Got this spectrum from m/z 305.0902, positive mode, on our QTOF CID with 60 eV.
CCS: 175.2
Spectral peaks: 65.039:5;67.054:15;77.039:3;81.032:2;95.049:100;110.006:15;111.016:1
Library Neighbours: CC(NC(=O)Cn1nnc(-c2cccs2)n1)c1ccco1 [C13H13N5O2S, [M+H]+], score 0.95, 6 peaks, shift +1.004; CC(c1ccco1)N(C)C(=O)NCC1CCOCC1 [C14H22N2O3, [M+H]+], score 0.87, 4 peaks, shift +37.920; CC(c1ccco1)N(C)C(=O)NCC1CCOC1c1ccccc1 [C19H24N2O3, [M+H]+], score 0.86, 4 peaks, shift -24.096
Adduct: [M+Na]+
Formula: C16H14N2O3
Groups: amide; methoxy; nitrile; benzene ring
Smiles: c1(OCC(=O)Nc2ccc(OC)cc2)ccccc1C#N
